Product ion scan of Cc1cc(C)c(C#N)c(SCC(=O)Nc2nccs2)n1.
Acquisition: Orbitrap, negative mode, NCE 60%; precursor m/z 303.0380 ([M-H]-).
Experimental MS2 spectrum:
Product m/z, rel_int, annotation
57.975, 24.5, CNS-
99.002, 10.4, C3H3N2S-
115.963, 10.7, 
129.045, 11.0, C8H5N2-
163.033, 100.0, C8H7N2S-
171.067, 74.2, 
